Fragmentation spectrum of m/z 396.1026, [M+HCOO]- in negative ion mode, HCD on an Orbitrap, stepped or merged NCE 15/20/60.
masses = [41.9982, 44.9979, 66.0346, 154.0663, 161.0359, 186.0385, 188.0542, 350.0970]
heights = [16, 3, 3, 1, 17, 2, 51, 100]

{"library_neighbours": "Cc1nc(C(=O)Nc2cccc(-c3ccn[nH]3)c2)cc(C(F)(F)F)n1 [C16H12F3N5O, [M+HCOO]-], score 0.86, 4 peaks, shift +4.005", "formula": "C19H17N3O2S", "fragments": "350.0970 C19H16N3O2S-; 188.0542 C11H10NS-; 161.0359 C8H5N2O2-; 41.9982 CNO-", "smiles": "c1ccn(-c2sc3c(c2C(=O)Nc2cccc(C(N)=O)c2)CCC3)c1"}
